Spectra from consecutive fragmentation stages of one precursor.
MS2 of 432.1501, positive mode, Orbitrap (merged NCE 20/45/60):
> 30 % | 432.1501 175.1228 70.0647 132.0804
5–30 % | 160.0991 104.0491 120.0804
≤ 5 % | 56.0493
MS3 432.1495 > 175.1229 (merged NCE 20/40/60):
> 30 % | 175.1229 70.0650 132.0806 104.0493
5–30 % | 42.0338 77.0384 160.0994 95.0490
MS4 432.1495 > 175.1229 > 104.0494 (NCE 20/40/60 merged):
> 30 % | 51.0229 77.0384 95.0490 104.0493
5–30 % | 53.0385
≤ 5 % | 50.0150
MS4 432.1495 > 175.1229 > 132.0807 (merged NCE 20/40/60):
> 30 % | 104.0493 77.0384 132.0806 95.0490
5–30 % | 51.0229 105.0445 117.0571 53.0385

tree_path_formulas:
C20H20F6N3O+ -(C9H5F6NO)-> C11H15N2+ -(C4H9N)-> C7H6N+
C20H20F6N3O+ -(C9H5F6NO)-> C11H15N2+ -(C2H5N)-> C9H10N+
Precursor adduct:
[M+H]+
Q: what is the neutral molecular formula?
C20H19F6N3O
Please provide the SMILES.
O=C(CN1CCN(c2ccccc2)CC1)Nc1cc(C(F)(F)F)cc(C(F)(F)F)c1
